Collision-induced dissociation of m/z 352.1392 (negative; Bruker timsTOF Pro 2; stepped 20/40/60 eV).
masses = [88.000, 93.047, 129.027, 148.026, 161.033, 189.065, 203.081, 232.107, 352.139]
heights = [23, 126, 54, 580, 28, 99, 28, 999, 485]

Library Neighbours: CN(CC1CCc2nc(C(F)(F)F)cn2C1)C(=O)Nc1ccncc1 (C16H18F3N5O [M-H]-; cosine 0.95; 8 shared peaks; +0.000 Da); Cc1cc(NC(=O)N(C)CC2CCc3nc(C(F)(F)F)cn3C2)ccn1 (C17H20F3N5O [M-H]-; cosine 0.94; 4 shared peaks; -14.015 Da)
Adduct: [M-H]-
Candidate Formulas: C16H18F3N5O (+0.4 ppm), C15H22F3NO5 (+4.2 ppm), C11H24F4N3O3P (-7.5 ppm); 56 CHNOPSFCl formulas within 10 ppm
Formula: C16H18F3N5O
Fragments: 232.107 C10H13F3N3-, 189.065 C8H8F3N2-, 129.027 C5H3F2N2-
Rdbe: 9
Smiles: CN(CC1CCc2nc(C(F)(F)F)cn2C1)C(=O)Nc1cccnc1
